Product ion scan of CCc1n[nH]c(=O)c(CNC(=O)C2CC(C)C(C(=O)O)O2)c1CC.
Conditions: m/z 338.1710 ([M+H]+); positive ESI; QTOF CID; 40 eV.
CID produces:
246.160 : 3 <C14H20N3O+>
182.129 : 7 <C9H16N3O+>
165.103 : 100 <C9H13N2O+>
163.088 : 2 <C9H11N2O+>
137.108 : 29 <C8H13N2+>
137.071 : 2 <C7H9N2O+>
110.060 : 7 <C6H8NO+>
109.077 : 3 <C6H9N2+>
101.060 : 15 <C5H9O2+>
94.066 : 2 <C6H8N+>
92.050 : 2 <C6H6N+>
83.049 : 11 <C5H7O+>
82.065 : 3 <C5H8N+>
